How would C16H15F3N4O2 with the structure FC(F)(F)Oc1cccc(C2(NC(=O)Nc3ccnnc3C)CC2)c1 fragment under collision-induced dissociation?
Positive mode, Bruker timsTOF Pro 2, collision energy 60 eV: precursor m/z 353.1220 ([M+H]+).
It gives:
S (30-100%) | 110.0718 [C5H8N3+]
M (5-30%) | 136.0511 [C6H6N3O+]
W (0-5%) | 83.0612 [C4H7N2+], 115.0548 [C9H7+]
